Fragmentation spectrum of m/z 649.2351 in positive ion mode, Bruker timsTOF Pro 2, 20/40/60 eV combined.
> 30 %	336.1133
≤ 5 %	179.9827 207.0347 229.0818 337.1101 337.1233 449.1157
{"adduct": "[2M+Na]+", "formula": "C17H16FN3O2", "rdbe": "11", "smiles": "C#CCNC(=O)C1CCOC1c1cnn(-c2ccccc2F)c1"}
